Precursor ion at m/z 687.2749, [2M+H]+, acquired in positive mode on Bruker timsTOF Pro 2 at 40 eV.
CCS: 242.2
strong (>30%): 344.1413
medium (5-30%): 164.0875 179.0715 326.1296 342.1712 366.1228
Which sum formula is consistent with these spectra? C18H18FN3O3. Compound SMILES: Cn1ccc(C(=O)NC2CCCN(c3ccccc3F)C2=O)cc1=O.
